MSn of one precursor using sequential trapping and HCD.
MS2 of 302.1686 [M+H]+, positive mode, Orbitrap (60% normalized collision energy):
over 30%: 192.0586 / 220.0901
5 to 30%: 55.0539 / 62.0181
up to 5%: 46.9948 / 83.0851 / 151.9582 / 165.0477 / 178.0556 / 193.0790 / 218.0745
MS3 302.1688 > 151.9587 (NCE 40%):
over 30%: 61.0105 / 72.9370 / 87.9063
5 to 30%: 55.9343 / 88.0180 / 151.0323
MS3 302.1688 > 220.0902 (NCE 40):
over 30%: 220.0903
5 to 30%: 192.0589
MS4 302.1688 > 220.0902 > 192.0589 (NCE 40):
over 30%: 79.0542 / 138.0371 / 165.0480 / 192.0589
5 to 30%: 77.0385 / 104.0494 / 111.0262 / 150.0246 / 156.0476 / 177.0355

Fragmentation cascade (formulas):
C17H24N3S+ -(C6H10)-> C11H14N3S+ -(C2H4)-> C9H10N3S+
What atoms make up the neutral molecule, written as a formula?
C17H23N3S
Give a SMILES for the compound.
CN(c1ncnc2sc3c(c12)CCCC3)C1CCCCC1
What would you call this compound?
GNF-Pf-4654
